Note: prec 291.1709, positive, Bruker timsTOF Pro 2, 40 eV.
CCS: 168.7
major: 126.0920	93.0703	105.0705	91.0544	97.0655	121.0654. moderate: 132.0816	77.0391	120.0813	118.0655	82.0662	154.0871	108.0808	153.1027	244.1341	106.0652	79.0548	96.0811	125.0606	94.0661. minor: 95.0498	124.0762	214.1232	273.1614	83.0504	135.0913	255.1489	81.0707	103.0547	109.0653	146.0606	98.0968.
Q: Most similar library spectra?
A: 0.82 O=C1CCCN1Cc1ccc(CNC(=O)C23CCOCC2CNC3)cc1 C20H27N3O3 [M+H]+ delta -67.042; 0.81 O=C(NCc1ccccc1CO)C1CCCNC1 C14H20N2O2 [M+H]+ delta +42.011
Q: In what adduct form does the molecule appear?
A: [M+H]+
Q: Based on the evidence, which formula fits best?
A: C16H22N2O3
Q: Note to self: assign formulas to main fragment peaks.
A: 132.0816 C9H10N+, 126.0920 C7H12NO+, 121.0654 C8H9O+, 105.0705 C8H9+, 97.0655 C6H9O+, 93.0703 C7H9+, 91.0544 C7H7+, 77.0391 C6H5+
Q: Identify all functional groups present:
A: amide, alcohol, secondary amine, benzene ring, pyrrolidine
Q: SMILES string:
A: O=C(NCc1ccccc1CO)C12CCOCC1CNC2
Q: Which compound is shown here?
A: (3aS,7aS)-N-{[2-(hydroxymethyl)phenyl]methyl}-octahydropyrano[3,4-c]pyrrole-7a-carboxamide
